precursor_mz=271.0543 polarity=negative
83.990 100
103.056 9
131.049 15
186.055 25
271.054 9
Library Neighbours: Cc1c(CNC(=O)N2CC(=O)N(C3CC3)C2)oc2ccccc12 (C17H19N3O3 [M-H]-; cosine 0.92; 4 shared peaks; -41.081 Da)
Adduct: [M-H]-
Candidate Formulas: C14H12N2O2S (-1.4 ppm), C8H11F3N2O5 (-1.6 ppm), C9H7F3N6O (-6.5 ppm); 40 CHNOPSFCl formulas within 10 ppm
Formula: C14H12N2O2S
Fragments: 186.055 C11H8NO2-; 131.049 C9H7O-; 83.990 C3H2NS-
Rdbe: 10
Groups: amide, benzene ring, furan, thiazole
Smiles: Cc1c(CNC(=O)c2cncs2)oc2ccccc12
Instrument: Bruker timsTOF Pro 2
Collision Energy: 20/40/60 eV combined
Ccs: 186.5
